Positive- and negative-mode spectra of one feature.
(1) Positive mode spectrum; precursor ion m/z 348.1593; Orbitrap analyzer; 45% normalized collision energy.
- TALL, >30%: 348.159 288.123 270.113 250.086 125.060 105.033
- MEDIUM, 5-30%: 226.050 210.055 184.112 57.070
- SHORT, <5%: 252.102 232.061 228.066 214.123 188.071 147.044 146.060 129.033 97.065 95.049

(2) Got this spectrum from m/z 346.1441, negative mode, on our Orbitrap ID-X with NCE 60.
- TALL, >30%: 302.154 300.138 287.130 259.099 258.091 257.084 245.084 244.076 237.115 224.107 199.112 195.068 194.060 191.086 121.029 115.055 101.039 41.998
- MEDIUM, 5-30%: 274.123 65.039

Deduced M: 347.1520 from 348.1593 as [M+H]+; 347.1514 from 346.1441 as [M-H]-.
Formula: C22H21NO3
Can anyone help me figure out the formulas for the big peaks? from the [M+H]+ precursor, 270.113 C16H16NO3+, 250.086 C16H12NO2+, 210.055 C13H8NO2+, 105.033 C7H5O+, 57.070 C4H9+
Which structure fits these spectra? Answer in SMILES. CCCCc1c(O)[nH]c(-c2ccccc2)c(C(=O)c2ccccc2)c1=O
